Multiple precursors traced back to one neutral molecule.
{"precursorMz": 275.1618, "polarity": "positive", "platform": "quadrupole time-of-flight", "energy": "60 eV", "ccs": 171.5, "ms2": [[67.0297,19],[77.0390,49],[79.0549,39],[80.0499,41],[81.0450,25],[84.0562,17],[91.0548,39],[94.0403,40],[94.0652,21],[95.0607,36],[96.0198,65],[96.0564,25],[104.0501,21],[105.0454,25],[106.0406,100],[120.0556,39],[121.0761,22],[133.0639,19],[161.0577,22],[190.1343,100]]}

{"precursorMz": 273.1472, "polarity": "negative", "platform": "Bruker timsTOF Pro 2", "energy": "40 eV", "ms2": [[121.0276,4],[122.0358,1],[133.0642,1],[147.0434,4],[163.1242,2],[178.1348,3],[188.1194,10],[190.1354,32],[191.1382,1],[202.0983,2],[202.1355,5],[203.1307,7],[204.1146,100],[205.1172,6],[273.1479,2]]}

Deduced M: 274.1545 from 275.1618 as [M+H]+, 274.1545 from 273.1472 as [M-H]-.
Formula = C13H18N6O
Fragments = from the [M-H]- precursor, 204.1146 C11H14N3O-, 190.1354 C11H16N3-, 188.1194 C11H14N3-, 178.1348 C10H16N3-, 147.0434 C5H3N6-
Smiles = C1CCCCCC1c1cc(NC(=O)c2c[nH]nn2)n[nH]1
